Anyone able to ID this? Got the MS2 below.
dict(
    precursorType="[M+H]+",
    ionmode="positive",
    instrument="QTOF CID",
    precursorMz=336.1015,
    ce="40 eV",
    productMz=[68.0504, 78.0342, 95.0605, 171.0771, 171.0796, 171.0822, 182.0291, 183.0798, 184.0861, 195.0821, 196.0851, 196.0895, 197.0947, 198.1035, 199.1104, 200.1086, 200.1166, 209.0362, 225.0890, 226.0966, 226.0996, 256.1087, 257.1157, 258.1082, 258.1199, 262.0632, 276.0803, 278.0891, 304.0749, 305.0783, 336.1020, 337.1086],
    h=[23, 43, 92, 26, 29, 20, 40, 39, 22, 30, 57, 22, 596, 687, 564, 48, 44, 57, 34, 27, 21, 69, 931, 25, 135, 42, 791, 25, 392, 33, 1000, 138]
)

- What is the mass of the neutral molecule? 335.0940
- Which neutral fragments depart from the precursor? CH4O (methanol) to 304.0749; C3H6O2 (C3H6O2 (methyl acetate or propionic acid)) to 262.0632
- Deduce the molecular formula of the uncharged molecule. C15H17N3O4S
- Groups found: ester, methoxy, benzene ring
- Proposed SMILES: COC(=O)C1CCc2nnc(-c3cccc(S(C)(=O)=O)c3)n2C1
